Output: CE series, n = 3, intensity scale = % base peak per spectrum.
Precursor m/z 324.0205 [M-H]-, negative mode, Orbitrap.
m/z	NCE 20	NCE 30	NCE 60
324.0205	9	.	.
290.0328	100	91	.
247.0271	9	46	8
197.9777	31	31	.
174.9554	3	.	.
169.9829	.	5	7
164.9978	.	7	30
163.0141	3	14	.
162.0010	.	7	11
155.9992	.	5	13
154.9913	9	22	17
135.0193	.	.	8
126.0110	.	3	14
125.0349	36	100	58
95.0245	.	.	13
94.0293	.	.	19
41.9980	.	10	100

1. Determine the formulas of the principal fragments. 197.9777 C8H5ClNOS-; 126.0110 C6H5ClN-; 125.0349 C5H5N2O2-; 95.0245 C4H3N2O-; 41.9980 CNO-
2. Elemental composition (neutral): C13H12ClN3O3S
3. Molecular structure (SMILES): c1cc(Cl)ccc1NC(=O)CSCc1cc(=O)[nH]c(=O)[nH]1
4. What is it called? N-(4-chlorophenyl)-2-{[(2,6-dioxo-1,2,3,6-tetrahydro-4-pyrimidinyl)methyl]sulfanyl}acetamide
